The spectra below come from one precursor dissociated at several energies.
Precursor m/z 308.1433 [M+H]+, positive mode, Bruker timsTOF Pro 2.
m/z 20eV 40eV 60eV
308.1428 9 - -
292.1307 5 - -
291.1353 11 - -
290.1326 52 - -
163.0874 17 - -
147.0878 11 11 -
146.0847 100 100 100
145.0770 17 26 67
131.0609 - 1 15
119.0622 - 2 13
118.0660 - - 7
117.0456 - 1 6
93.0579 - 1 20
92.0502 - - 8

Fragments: 290.1326 C15H20N3OS+; 146.0847 C9H10N2+; 145.0770 C9H9N2+; 131.0609 C8H7N2+
Formula: C15H21N3O2S
Smiles: Cc1cccc2nc(CS(=O)CC(=O)NC(C)(C)C)cn12
